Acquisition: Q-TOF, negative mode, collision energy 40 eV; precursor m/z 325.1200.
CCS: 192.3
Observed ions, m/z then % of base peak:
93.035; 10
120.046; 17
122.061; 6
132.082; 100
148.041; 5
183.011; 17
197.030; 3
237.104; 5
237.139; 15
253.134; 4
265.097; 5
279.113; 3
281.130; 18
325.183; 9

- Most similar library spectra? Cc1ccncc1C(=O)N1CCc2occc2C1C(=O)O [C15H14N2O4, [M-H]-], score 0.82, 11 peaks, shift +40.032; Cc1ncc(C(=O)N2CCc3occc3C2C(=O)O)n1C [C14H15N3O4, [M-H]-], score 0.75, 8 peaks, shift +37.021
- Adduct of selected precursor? [M-H]-
- Formulas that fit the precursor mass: C18H18N2O4 (+1.9 ppm), C13H27ClN2OS2 (+6.0 ppm), C11H23N2O7P (+9.2 ppm); 55 CHNOPSFCl formulas within 10 ppm
- Provide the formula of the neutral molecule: C18H18N2O4
- Annotate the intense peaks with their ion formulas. 281.130 C17H17N2O2-, 265.097 C16H13N2O2-, 237.139 C16H17N2-, 148.041 C8H6NO2-, 132.082 C9H10N-, 122.061 C7H8NO-, 120.046 C7H6NO-, 93.035 C6H5O-
- Anyone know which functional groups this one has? carboxylic acid; amide; pyridine; furan
- Predicted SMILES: Cc1nc(C2CC2)ccc1C(=O)N1CCc2occc2C1C(=O)O
